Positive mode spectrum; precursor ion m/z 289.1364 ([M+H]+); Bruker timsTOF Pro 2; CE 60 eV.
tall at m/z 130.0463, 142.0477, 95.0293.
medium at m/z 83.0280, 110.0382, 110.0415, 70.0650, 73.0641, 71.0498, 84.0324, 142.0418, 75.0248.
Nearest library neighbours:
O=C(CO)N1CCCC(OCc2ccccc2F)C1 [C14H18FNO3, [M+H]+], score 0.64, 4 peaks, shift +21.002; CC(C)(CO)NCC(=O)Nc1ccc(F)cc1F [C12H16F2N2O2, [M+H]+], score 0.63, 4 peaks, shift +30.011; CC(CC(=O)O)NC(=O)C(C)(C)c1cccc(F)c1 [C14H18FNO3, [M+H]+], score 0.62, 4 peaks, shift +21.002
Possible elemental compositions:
C14H22FO3P (+0.2 ppm), C15H22ClFO2 (-0.4 ppm), C13H18F2N2O3 (+2.0 ppm), C19H16N2O (+9.9 ppm); 28 CHNOPSFCl formulas within 10 ppm
So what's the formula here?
C13H18F2N2O3
Q: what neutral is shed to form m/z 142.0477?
C6H13NO3
Detected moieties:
amide; alcohol; methoxy; secondary amine; benzene ring; aryl fluoride
Proposed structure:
COCC(C)(CO)NCC(=O)Nc1ccc(F)cc1F
